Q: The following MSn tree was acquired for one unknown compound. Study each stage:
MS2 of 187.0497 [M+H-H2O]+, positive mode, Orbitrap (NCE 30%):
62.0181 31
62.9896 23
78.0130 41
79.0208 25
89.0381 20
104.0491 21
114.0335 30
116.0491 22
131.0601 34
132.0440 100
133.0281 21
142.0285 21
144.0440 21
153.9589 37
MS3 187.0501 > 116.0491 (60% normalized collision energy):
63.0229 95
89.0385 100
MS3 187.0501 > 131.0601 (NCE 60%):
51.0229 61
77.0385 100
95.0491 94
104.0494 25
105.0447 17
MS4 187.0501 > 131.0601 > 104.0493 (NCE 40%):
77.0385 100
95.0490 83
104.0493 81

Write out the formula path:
C10H7N2O2+ -(C2HNO2)-> C8H6N+
C10H7N2O2+ -(C2O2)-> C8H7N2+ -(CHN)-> C7H6N+
1. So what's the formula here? C10H8N2O3
2. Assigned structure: O=C(O)C1=NNC(=O)C1c1ccccc1
